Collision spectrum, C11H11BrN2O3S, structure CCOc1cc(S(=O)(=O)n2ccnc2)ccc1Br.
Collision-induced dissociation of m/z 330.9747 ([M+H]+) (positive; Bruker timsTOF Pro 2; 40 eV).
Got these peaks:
m=91.055 i=100 C7H7+ | m=92.026 i=16 | m=92.062 i=67 C7H8+ | m=105.033 i=15 | m=119.049 i=23 C8H7O+ | m=120.057 i=54 C8H8O+ | m=142.950 i=30 C5H4Br+ | m=154.950 i=11 C6H4Br+ | m=170.943 i=19 C6H4BrO+ | m=186.939 i=38 | m=198.975 i=23 C8H8BrO+ | m=228.978 i=6
Ion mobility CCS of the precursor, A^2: 165.7
